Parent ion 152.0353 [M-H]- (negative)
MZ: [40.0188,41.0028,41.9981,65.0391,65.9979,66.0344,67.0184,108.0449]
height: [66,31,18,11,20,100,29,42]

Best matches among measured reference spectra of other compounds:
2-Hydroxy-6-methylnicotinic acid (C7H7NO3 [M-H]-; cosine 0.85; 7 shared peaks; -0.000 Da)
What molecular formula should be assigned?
C7H7NO3
Chemical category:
Benzenoids > Benzene and substituted derivatives > Benzoic acids and derivatives
Name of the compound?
4-Aminosalicylic acid
Best-matching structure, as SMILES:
Nc1ccc(C(=O)O)c(O)c1
MS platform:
Orbitrap ID-X
Collision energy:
NCE 60
